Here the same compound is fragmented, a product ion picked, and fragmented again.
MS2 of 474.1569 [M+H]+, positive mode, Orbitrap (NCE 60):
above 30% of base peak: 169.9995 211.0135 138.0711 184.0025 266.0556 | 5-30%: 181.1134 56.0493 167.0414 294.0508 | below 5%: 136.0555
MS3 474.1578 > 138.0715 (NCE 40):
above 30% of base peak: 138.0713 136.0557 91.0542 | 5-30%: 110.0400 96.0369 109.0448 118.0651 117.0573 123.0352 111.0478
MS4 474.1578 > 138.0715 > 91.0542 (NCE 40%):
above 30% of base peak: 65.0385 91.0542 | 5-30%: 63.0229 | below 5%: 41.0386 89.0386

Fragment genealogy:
C23H23F3N5OS+ -(C15H14F2N4OS)-> C8H9FN+ -(CH2FN)-> C7H7+
Formula	C23H22F3N5OS
Smiles	CCc1nc2sc(C(c3ccc(F)c(F)c3)N3CCN(c4ccc(F)cc4)CC3)c(O)n2n1
